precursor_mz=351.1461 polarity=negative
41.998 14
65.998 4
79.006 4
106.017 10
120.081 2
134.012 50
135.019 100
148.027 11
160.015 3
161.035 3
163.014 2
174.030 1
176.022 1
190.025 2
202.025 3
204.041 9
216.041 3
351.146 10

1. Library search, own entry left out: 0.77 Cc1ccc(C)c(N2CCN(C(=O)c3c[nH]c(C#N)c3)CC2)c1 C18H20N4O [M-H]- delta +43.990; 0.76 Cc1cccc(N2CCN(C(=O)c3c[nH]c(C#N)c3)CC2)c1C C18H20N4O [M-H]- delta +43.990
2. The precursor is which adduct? [M-H]-
3. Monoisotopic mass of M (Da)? 352.1535
4. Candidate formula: C19H20N4O3
5. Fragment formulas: 204.041 C9H6N3O3-, 135.019 C6H3N2O2-, 134.012 C6H2N2O2-, 106.017 C5H2N2O-, 41.998 CNO-
6. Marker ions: 41.998 = cyanate
7. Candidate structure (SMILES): Cc1cccc(N2CCN(C(=O)c3ccc4oc(=O)[nH]c4n3)CC2)c1C
8. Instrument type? Orbitrap ID-X
9. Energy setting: NCE 60%
